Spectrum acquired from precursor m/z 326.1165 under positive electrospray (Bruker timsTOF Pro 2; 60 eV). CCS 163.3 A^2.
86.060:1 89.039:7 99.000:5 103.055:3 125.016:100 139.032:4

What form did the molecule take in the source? [M+H]+
Composition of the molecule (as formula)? C16H20ClNO4
Informative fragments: 125.016 = chlorobenzyl
Which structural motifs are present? carboxylic acid; amide; benzene ring; morpholine; aryl chloride
Report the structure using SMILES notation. CC(C)(Cc1cccc(Cl)c1)C(=O)N1CCOC(C(=O)O)C1
